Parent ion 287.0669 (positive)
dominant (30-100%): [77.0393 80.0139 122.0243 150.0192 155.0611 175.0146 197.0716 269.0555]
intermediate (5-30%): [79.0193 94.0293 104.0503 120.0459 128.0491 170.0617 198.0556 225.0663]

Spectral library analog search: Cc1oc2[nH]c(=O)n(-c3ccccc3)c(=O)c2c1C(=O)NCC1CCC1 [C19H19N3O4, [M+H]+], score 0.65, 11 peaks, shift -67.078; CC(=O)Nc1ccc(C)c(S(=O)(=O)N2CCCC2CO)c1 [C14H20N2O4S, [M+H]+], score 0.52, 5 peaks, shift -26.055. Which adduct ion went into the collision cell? [M+H]+. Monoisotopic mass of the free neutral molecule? 286.0590. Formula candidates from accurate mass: C15H14N2S2 (-0.8 ppm), C14H10N2O5 (+2.3 ppm), C13H13F2O3P (+9.0 ppm); 47 CHNOPSFCl formulas within 10 ppm. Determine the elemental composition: C14H10N2O5. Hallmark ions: 77.0393 = phenyl. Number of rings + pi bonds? 11. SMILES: Cc1oc2[nH]c(=O)n(-c3ccccc3)c(=O)c2c1C(=O)O. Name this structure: 6-methyl-2,4-dioxo-3-phenyl-1H,2H,3H,4H-furo[2,3-d]pyrimidine-5-carboxylic acid. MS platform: Bruker timsTOF Pro 2. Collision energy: 40 eV. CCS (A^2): 248.2.
